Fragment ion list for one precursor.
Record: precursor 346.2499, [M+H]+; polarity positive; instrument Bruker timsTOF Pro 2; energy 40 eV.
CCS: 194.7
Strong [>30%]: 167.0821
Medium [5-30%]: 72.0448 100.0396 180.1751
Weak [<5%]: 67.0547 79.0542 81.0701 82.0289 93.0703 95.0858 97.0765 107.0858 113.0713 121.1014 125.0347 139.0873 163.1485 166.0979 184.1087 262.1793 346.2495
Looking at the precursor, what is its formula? C20H32N3O2+
Label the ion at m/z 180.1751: C12H22N+
Product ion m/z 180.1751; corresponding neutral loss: C8H10N2O2
Q: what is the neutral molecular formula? C20H31N3O2
What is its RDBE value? 7
Putative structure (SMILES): CC(C)c1nnc(CCC(=O)N2CCCC2CC2CC3CCC2C3)o1
